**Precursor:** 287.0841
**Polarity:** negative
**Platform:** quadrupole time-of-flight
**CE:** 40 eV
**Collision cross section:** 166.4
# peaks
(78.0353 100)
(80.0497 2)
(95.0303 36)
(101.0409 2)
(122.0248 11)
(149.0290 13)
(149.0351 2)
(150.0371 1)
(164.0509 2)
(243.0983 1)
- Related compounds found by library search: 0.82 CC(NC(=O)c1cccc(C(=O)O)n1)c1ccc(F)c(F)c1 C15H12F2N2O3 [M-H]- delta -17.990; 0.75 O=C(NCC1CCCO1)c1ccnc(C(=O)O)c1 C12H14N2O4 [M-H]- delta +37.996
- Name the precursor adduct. [M-H]-
- Composition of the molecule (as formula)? C15H13FN2O3
- 2D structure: CC(NC(=O)c1ccnc(C(=O)O)c1)c1ccc(F)cc1
